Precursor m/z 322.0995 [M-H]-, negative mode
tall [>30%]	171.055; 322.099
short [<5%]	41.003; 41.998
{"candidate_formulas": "C18H14FN3O2 (-0.7 ppm), C15H18ClF4N (+1.2 ppm), C19H18NO2P (-2.3 ppm), C13H14F5N3O (+3.3 ppm), C15H15F2N3O3 (-4.2 ppm); 27 CHNOPSFCl formulas within 5 ppm", "formula": "C18H14FN3O2", "smiles": "O=C(NCc1ccc(F)cc1)c1cnc(-c2ccccc2)[nH]c1=O", "instrument": "Orbitrap ID-X", "collision_energy": "NCE 20/60 merged"}
